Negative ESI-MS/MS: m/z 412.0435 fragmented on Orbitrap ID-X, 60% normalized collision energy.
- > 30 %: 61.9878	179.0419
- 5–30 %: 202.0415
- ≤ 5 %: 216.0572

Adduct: [M+Cl]-
Formula: C18H14ClF2N3O2
